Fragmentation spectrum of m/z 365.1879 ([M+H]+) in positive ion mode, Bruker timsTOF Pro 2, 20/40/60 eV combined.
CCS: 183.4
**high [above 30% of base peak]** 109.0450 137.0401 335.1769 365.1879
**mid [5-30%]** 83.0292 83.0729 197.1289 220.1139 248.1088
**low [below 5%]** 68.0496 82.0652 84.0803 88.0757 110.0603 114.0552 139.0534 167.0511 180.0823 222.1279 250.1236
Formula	C19H25FN2O4
Smiles	O=C(C1CCN(Cc2cc(F)cc3c2OCOC3)CC1)N1CCOCC1
